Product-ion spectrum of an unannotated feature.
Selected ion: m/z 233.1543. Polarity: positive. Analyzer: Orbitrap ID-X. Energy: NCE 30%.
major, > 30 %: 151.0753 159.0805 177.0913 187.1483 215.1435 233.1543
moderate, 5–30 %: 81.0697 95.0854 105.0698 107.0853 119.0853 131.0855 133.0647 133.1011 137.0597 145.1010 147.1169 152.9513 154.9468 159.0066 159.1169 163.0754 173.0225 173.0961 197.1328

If [M+H]+ is correct, the neutral compound is 233.1543 - 1.0073 = 232.1470 Da.
My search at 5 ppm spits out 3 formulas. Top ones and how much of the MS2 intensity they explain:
C8H20N6S 0.0 ppm, 20%
C12H21FO3 -1.9 ppm, 18%
C15H20O2 +3.0 ppm, 91%
In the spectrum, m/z 187.1483 is attributed to C14H19+ from C15H20O2, which C8H20N6S cannot reproduce.
Scoring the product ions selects C15H20O2 (mass error +3.0 ppm, RDBE 6).
Key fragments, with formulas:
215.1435 C15H19O+, loss of water (H2O)
187.1483 C14H19+, loss of formic acid (or H2O + CO) (CH2O2)
177.0913 C11H13O2+, loss of C4H8
159.0805 C11H11O+, loss of C4H10O
151.0753 C9H11O2+, loss of C6H10
133.0647 C9H9O+, loss of C6H12O
95.0854 C7H11+, loss of C8H10O2
Pretty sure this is Atractylenolide II, C15H20O2, SMILES C=C1CCCC2(C)CC3OC(=O)C(C)=C3CC12.
Natural-product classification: Terpenoids > Sesquiterpenoids
Occurrence, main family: Asteraceae
